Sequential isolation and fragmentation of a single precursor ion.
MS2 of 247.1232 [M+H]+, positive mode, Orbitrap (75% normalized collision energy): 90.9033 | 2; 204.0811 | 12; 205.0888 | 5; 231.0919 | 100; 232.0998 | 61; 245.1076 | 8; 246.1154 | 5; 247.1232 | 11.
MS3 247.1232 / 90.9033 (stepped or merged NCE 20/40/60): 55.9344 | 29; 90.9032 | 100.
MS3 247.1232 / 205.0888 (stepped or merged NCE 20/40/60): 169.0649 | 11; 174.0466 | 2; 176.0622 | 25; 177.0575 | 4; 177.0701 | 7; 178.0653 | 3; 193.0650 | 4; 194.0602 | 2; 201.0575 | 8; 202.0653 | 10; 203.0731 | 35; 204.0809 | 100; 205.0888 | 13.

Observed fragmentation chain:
C17H15N2+, minus C2H4N gives C15H11N+
Formula: C17H14N2
Smiles: Cc1c2ccncc2c(C)c2c1[nH]c1ccccc12
Name: ellipticine
